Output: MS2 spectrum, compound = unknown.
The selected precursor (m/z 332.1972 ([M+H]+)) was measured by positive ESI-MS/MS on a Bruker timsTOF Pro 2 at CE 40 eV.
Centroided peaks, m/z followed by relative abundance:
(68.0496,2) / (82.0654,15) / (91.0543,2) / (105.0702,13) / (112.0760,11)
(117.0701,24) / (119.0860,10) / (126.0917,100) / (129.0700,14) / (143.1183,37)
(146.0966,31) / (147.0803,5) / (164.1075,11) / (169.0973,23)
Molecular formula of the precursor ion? C18H26N3O3+. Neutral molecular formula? C18H25N3O3. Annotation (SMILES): CN1CCC(CNC(=O)NCC2Cc3ccccc3CO2)CC1=O.
